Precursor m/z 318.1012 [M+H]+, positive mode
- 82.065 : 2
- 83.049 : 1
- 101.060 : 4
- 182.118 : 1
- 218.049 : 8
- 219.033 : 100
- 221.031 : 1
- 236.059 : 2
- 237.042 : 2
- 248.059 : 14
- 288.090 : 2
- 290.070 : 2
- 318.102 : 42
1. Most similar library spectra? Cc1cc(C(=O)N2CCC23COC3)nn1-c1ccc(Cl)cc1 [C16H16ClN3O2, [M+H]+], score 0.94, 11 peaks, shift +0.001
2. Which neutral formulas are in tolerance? C16H16ClN3O2 (+2.6 ppm), C14H12F5N3 (-3.8 ppm), C11H17Cl2N7 (+5.3 ppm); 54 CHNOPSFCl formulas within 10 ppm
3. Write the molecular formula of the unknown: C16H16ClN3O2
4. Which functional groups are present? amide; benzene ring; pyrazole; aryl chloride
5. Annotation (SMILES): Cc1cc(C(=O)N2CCC23COC3)nn1-c1cccc(Cl)c1
6. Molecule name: 1-[1-(3-chlorophenyl)-5-methyl-1H-pyrazole-3-carbonyl]-6-oxa-1-azaspiro[3.3]heptane
7. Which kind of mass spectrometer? Bruker timsTOF Pro 2
8. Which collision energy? 20 eV
9. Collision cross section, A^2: 253.7
